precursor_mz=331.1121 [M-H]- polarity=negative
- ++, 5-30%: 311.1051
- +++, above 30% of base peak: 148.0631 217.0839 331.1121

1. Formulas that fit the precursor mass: C15H22F2N2S2 (+0.4 ppm), C15H14F2N6O (-1.0 ppm), C12H15F3N6O2 (-4.5 ppm), C17H17FN2O4 (+6.4 ppm), C11H20ClF3N4O2 (-10.0 ppm); 73 CHNOPSFCl formulas within 10 ppm
2. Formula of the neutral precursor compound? C15H14F2N6O
3. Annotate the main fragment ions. 311.1051 C15H12FN6O-; 148.0631 C6H6N5-
4. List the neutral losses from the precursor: FH (hydrogen fluoride) to 311.1051
5. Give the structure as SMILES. Cc1cc(NCCNC(=O)c2ccc(F)cc2F)n2ncnc2n1
6. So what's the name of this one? 2,4-difluoro-N-[2-({5-methyl-[1,2,4]triazolo[1,5-a]pyrimidin-7-yl}amino)ethyl]benzamide
7. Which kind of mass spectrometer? Bruker timsTOF Pro 2
8. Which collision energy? 20 eV
9. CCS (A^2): 186.1
